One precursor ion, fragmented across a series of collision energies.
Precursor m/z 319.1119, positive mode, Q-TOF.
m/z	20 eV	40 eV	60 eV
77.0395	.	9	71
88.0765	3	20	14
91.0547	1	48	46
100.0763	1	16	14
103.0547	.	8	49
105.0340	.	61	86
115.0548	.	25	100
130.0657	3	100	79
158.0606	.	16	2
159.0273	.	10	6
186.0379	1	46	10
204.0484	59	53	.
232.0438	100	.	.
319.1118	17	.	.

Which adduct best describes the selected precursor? [M+H]+. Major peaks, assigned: 232.0438 C12H10NO2S+, 204.0484 C11H10NOS+, 186.0379 C11H8NS+, 158.0606 C10H8NO+, 130.0657 C9H8N+, 100.0763 C5H10NO+, 88.0765 C4H10NO+, 77.0395 C6H5+. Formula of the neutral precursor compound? C16H18N2O3S. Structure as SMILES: O=C(CSCc1cc(-c2ccccc2)on1)N1CCOCC1. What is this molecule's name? 1-(morpholin-4-yl)-2-{[(5-phenyl-1,2-oxazol-3-yl)methyl]sulfanyl}ethan-1-one.
